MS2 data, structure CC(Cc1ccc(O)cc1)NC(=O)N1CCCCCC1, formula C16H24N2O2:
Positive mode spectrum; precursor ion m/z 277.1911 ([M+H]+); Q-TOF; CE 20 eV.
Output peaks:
277.192:90[C16H25N2O2+] 143.118:10[C7H15N2O+] 135.081:21[C9H11O+] 126.092:100[C7H12NO+] 107.049:4[C7H7O+] 100.112:42[C6H14N+] 98.097:5[C6H12N+] 83.086:5[C6H11+]
